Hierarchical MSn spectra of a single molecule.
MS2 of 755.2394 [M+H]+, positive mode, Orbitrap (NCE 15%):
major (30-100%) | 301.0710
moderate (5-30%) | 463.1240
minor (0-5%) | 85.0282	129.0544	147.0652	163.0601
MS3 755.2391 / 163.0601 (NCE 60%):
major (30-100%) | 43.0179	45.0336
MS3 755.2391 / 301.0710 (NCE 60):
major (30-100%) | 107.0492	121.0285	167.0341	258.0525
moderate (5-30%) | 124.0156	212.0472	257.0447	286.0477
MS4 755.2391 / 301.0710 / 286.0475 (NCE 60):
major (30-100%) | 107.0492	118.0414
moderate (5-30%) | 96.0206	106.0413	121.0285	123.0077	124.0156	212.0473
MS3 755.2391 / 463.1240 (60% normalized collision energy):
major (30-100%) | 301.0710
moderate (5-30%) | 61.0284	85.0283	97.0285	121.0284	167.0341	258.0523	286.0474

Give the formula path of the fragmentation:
C34H43O19+, minus C28H32O14 gives C6H11O5+
C34H43O19+, minus C18H30O13 gives C16H13O6+, minus CH3 gives C15H10O6+
C34H43O19+, minus C12H20O8 gives C22H23O11+
{"formula": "C34H42O19", "smiles": "COc1cc(O)c2c(=O)c(OC3OC(COC4OC(C)C(O)C(OC5OC(C)C(O)C(O)C5O)C4O)C(O)C(O)C3O)c(-c3ccc(O)cc3)oc2c1", "name": "Catharticin"}
